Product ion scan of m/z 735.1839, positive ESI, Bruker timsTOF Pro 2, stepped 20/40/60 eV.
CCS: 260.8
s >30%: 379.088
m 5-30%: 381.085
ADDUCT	[2M+Na]+
FORMULA	C14H20N4O3S2
